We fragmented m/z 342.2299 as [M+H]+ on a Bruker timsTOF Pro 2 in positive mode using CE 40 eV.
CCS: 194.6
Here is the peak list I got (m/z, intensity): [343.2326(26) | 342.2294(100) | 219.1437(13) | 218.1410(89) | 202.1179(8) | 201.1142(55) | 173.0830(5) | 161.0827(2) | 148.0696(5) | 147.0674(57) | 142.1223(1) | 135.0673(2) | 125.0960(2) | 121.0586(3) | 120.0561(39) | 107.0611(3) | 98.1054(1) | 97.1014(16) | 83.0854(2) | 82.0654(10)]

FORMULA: C19H27N5O
SMILES: C1CCCCC1CC(=O)NC1CCN(c2ccc3nccn3n2)CC1
